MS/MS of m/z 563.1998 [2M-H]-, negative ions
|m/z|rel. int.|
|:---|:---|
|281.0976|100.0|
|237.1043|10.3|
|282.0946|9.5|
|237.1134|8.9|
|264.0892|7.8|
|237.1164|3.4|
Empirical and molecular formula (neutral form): C13H18N2O3S
Instrument: Bruker timsTOF Pro 2
Energy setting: 40 eV
Collision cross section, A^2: 227.8
